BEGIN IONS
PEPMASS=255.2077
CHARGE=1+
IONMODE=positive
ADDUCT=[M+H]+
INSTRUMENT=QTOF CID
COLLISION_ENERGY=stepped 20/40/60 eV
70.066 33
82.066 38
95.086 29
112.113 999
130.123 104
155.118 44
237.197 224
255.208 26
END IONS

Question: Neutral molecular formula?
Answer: C14H26N2O2
Question: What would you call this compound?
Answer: 3-cyclopropyl-1-(2,2-dimethylcyclobutyl)-3-(2-hydroxy-2-methylpropyl)urea
Question: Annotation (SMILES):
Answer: C1(C)(C)CCC1NC(=O)N(CC(C)(C)O)C1CC1
